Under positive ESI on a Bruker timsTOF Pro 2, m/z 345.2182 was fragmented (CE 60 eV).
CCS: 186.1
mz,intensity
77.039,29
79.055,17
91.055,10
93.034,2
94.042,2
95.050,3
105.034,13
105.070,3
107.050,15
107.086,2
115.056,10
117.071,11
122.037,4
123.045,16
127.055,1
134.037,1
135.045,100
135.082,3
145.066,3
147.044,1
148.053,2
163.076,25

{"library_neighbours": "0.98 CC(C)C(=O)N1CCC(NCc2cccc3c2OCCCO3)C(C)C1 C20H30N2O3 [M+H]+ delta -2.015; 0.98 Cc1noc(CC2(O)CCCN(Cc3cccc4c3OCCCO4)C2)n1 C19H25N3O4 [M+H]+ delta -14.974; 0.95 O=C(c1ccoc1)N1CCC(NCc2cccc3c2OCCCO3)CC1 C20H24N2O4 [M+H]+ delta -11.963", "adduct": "[M+H]+", "formula": "C20H28N2O3", "diagnostic_ions": "91.055 = benzyl/tropylium; 77.039 = phenyl", "smiles": "O=C(C1CCCC1)N1CCC(NCc2cccc3c2OCCCO3)C1", "name": "1-cyclopentanecarbonyl-N-[(3,4-dihydro-2H-1,5-benzodioxepin-6-yl)methyl]pyrrolidin-3-amine"}
